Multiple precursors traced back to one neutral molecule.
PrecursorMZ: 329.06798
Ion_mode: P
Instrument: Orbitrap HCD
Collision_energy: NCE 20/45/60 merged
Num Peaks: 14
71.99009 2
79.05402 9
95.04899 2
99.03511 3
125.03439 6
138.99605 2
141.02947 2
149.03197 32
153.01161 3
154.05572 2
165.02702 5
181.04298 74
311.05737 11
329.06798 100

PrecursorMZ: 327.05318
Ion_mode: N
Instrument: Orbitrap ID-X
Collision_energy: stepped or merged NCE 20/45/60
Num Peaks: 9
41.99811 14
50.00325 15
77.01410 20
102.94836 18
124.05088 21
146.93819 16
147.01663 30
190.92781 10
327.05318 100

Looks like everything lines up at 328.0607 from 329.06798 as [M+H]+; 328.0605 from 327.05318 as [M-H]- neutral.
Question: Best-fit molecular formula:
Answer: C13H11F3N4OS
Question: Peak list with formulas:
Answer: from the [M-H]- precursor, 77.01410 C4HN2-, 41.99811 CNO-
Question: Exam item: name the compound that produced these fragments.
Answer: N-(4,5,6,7-tetrahydro-1,3-benzothiazol-2-yl)-4-(trifluoromethyl)pyrimidine-2-carboxamide
Question: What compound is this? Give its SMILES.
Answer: O=C(Nc1nc2c(s1)CCCC2)c1nccc(C(F)(F)F)n1
